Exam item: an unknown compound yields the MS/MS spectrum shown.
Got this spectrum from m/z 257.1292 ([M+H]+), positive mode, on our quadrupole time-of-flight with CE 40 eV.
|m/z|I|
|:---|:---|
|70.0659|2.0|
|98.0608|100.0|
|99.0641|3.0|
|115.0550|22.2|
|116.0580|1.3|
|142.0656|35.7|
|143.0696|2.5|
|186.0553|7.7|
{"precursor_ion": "C15H17N2O2+", "neutral_losses": "C4H9N (pyrrolidine) to 186.0553", "diagnostic_ions": "70.0659 = pyrrolinium (proline/pyrrolidine immonium)", "formula": "C15H16N2O2", "rdbe": "9", "smiles": "c1cc(C)nc2c(OC(=O)N3CCCC3)cccc12"}
